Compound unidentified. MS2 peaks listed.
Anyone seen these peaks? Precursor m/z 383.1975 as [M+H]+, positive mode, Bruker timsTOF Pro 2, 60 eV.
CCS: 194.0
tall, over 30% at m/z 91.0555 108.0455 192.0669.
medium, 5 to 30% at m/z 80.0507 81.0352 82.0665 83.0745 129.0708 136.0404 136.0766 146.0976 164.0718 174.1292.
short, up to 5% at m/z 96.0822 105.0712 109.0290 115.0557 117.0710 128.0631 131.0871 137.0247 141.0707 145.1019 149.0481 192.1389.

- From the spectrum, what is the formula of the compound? C22H26N2O4
- Report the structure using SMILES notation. CCC(=O)Nc1ccc(O)c(C(=O)N2CCCC(CO)(c3ccccc3)C2)c1
